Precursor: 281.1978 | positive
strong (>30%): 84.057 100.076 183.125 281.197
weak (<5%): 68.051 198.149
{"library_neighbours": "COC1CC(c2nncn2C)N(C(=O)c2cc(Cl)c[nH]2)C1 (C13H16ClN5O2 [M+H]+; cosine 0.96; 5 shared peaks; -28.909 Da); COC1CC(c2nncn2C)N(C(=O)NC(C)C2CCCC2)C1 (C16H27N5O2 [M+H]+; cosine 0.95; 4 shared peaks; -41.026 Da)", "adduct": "[M+H]+", "neutral_mass": "280.1899", "candidate_formulas": "C14H24N4O2 (+2.1 ppm), C12H29N2O3P (-3.8 ppm), C9H25ClN8 (+5.2 ppm), C11H28N4O2S (-9.9 ppm); 7 CHNOPSFCl formulas within 10 ppm", "formula": "C14H24N4O2", "precursor_ion": "C14H25N4O2+", "smiles": "CCC(CC)C(=O)N1CC(OC)CC1c1nncn1C", "instrument": "Bruker timsTOF Pro 2", "collision_energy": "20 eV", "ccs": "165.8"}
